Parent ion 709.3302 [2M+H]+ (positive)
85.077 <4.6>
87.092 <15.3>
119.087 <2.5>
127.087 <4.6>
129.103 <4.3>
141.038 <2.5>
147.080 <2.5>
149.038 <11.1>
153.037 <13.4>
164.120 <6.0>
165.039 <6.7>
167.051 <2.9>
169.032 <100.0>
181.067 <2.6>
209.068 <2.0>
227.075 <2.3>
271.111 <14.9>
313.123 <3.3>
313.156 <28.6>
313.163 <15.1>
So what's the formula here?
C17H26N2O4S
Suggested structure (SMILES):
CCCOc1cc(C)c(C)cc1S(=O)(=O)N1CCN(C(C)=O)CC1
Instrument:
Bruker timsTOF Pro 2
Which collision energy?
60 eV
Collision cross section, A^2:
264.3
